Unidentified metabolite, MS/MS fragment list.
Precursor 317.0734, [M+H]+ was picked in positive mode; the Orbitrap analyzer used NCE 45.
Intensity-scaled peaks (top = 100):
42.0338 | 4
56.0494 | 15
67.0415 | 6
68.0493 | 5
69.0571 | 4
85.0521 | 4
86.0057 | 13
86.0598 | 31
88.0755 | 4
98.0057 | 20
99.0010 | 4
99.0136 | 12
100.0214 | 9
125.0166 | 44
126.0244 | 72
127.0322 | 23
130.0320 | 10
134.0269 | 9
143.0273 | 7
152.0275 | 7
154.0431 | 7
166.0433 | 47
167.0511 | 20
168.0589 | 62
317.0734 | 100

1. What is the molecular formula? C11H16N4O3S2
2. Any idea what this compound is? 4-({6-ETHYL-2-METHYLIMIDAZO[2,1-B][1,3,4]THIADIAZOL-5-YL}SULFONYL)MORPHOLINE
3. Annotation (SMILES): CCc1nc2sc(C)nn2c1S(=O)(=O)N1CCOCC1
